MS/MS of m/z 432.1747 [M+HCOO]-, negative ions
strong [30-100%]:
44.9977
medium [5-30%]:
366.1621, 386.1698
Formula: C18H24F3N3O3
Neutral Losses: CH2O2 (formic acid from the adduct) to 386.1698
Smiles: O=C(NC1CCN(C(=O)c2ccoc2)CC1)C1CCCN(CC(F)(F)F)C1
Instrument: Orbitrap ID-X
Collision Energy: NCE 20%
